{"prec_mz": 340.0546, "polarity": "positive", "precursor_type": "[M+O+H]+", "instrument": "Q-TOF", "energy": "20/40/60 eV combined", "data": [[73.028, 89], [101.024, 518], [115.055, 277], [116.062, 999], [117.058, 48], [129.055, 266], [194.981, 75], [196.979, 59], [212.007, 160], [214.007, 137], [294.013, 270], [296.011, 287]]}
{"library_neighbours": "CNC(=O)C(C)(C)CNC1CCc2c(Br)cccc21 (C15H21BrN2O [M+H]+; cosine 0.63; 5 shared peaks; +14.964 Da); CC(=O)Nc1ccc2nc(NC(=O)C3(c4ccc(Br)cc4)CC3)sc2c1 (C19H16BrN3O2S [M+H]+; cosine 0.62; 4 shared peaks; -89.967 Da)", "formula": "C15H18BrNO2", "fragments": "294.013 C13H13BrNO2+; 212.007 C9H11BrN+; 194.981 C9H8Br+; 116.062 C9H8+; 115.055 C9H7+", "smiles": "CCOC1CC1C(=O)NC1CC1c1ccccc1Br"}
